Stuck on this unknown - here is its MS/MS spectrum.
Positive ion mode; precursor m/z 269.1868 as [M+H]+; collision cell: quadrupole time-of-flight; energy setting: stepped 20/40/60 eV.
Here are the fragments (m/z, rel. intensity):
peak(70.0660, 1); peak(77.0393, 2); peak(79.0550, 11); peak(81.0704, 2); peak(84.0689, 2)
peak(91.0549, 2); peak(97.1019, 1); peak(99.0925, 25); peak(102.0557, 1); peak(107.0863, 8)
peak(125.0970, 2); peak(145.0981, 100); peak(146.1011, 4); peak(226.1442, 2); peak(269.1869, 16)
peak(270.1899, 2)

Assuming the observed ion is [M+H]+, M is 269.1868 - 1.0073 = 268.1795 Da.
Against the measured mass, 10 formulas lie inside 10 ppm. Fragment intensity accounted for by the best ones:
C14H24N2O3 +3.1 ppm, 95%
C8H25N6O2P +6.9 ppm, 80%
C7H21FN8O2 +8.8 ppm, 84%
The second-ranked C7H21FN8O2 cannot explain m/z 125.0970, whereas C14H24N2O3 assigns it as C8H13O+.
Formula C14H24N2O3 matches the most product ion signal (+3.1 ppm, 4 rings plus double bonds).
What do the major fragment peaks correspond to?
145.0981 C6H13N2O2+, loss of C8H12O
107.0863 C8H11+, loss of C6H14N2O3
99.0925 C5H11N2+, loss of C9H14O3
79.0550 C6H7+, loss of C8H18N2O3
These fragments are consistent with 2-[4-(3-cyclopentylpropanoyl)piperazin-1-yl]acetic acid, C14H24N2O3 (O=C(O)CN1CCN(C(=O)CCC2CCCC2)CC1).
